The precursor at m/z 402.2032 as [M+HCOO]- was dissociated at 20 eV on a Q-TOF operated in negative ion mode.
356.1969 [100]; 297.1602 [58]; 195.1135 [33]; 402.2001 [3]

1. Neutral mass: 357.2052
2. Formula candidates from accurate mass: C20H27N3O3 (-0.7 ppm), C19H32ClNO3 (-5.8 ppm), C12H28FN5O6 (+7.4 ppm), C16H33ClFNO4 (-9.0 ppm), C14H33FN3O2PS (+9.8 ppm); 40 CHNOPSFCl formulas within 10 ppm
3. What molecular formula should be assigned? C20H27N3O3
4. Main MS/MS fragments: 356.1969 C20H26N3O3-; 297.1602 C18H21N2O2-; 195.1135 C10H15N2O2-
5. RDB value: 9
6. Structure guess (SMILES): CC(=O)NC(CC(=O)N1CC(=O)NC2CCCCC21)c1ccc(C)cc1
